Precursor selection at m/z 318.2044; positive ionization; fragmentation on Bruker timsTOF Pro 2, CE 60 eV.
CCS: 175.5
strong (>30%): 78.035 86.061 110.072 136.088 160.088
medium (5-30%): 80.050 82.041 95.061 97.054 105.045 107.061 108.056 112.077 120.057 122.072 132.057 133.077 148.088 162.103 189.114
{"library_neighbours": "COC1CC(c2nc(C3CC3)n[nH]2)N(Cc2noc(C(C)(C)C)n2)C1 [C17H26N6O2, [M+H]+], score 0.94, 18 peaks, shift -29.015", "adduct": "[M+H]+", "neutral_mass": "317.1964", "candidate_formulas": "C15H23N7O (+2.3 ppm), C20H25F2N (+5.1 ppm), C19H27NO3 (-6.2 ppm), C10H23F4N7 (+6.4 ppm); 16 CHNOPSFCl formulas within 10 ppm", "formula": "C15H23N7O", "precursor_ion": "C15H24N7O+", "fragments": "160.088 C9H10N3+; 136.088 C7H10N3+; 110.072 C5H8N3+; 86.061 C4H8NO+; 78.035 C5H4N+", "smiles": "CCn1ncnc1CN1CC(OC)CC1c1nc(C2CC2)n[nH]1", "name": "3-cyclopropyl-5-[(2S,4R)-1-[(1-ethyl-1H-1,2,4-triazol-5-yl)methyl]-4-methoxypyrrolidin-2-yl]-1H-1,2,4-triazole"}
